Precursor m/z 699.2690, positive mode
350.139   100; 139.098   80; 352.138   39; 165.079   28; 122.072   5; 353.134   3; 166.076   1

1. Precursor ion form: [2M+H]+
2. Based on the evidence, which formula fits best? C16H20ClN5O2
3. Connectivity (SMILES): CC(CNC(=O)NCc1nnc2n1CCC2)Oc1cccc(Cl)c1
4. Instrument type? Bruker timsTOF Pro 2
5. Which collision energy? 40 eV
6. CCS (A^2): 246.0
